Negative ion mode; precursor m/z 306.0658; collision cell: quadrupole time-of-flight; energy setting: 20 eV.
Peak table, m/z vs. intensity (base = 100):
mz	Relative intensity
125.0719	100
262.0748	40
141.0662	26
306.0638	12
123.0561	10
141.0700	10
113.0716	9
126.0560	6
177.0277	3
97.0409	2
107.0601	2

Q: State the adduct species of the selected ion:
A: [M-H]-
Q: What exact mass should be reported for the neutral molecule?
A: 307.0724
Q: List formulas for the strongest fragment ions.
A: 262.0748 C13H13ClN3O-; 126.0560 C6H8NO2-; 123.0561 C6H7N2O-
Q: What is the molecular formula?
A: C14H14ClN3O3
Q: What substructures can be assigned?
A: carboxylic acid; tertiary amine; benzene ring; pyrrolidine; aryl chloride
Q: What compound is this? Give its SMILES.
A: O=C(O)C1CCCN1Cc1nc(-c2cccc(Cl)c2)no1
